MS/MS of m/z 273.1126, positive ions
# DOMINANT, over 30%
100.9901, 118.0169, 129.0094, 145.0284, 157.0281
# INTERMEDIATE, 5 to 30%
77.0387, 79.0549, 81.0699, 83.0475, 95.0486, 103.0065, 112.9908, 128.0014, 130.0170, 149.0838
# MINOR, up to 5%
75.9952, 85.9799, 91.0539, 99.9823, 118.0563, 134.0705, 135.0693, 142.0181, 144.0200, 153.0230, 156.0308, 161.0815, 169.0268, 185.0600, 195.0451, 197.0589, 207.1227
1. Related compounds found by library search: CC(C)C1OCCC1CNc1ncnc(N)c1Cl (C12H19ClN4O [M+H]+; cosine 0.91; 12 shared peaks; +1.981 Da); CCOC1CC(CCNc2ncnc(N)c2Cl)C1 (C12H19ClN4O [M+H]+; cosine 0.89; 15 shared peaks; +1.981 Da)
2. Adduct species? [M+H]+
3. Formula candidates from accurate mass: C10H22Cl2N2O2 (-1.9 ppm), C13H17FO5 (-2.5 ppm), C17H12N4 (-3.2 ppm), C11H17ClN4O2 (+4.9 ppm), C11H22F2OS2 (-9.9 ppm); 30 CHNOPSFCl formulas within 10 ppm
4. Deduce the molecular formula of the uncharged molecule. C11H17ClN4O2
5. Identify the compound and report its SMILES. Nc1ncnc(NCC(CO)C2CCOC2)c1Cl
6. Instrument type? Bruker timsTOF Pro 2
7. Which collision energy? 60 eV
